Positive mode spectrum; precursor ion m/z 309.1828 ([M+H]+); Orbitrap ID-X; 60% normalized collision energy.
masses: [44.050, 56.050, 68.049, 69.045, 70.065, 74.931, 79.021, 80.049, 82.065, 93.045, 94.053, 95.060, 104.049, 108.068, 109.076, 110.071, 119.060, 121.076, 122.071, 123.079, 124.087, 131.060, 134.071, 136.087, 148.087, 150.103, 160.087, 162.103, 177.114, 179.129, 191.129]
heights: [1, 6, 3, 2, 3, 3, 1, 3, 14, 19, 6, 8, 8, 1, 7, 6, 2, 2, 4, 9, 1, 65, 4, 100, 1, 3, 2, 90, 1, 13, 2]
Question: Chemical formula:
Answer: C17H20N6
Question: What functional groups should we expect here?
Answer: tertiary amine, benzene ring, piperazine, imidazole, pyrimidine
Question: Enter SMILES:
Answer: C1CN(c2ccnc(C)n2)CCN1Cc1nc2ccccc2[nH]1
